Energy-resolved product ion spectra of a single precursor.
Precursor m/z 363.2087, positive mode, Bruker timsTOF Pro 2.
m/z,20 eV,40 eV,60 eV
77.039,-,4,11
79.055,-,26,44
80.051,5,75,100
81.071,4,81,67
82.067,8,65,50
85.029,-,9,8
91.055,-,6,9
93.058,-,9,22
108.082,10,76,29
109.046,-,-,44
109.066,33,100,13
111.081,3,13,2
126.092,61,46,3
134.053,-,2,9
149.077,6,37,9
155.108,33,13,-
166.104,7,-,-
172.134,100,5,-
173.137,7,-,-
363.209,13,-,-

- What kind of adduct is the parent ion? [M+H]+
- What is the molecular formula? C20H27FN2O3
- What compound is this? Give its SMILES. CCOC1CC(NC(=O)NC2CC(c3cccc(F)c3)C2)C12CCCO2
